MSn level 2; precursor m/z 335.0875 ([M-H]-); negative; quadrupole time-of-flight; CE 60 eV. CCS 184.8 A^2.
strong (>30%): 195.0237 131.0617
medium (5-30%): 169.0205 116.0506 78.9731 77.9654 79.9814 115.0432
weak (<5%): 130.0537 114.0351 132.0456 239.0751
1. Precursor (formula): C16H16FN2O3S-
2. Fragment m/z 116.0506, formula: C8H6N-
3. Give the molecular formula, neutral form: C16H17FN2O3S
4. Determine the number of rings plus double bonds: 9
5. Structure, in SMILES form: c1cc(S(N)(=O)=O)cc2c1CCN2Cc1ccc(OC)c(F)c1
